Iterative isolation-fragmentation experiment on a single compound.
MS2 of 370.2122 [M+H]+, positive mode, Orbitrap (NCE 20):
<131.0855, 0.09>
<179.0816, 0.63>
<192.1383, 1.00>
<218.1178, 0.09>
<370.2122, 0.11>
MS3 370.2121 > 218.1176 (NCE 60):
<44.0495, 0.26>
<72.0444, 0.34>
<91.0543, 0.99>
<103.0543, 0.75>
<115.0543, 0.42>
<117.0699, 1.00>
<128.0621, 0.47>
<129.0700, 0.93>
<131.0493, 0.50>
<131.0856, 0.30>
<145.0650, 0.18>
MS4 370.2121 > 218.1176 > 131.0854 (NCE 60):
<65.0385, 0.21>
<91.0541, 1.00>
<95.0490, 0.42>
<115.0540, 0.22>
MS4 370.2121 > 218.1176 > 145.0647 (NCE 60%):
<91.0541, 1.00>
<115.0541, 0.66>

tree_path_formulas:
C21H28N3O3+ -(C8H12N2O)-> C13H16NO2+ -(C3H5NO2)-> C10H11+
C21H28N3O3+ -(C8H12N2O)-> C13H16NO2+ -(C3H7NO)-> C10H9O+
Provide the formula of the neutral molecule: C21H27N3O3
Structure, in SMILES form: c1cccc(CCC2CN(C(=O)NCc3noc4c3CCCC4)CCO2)c1
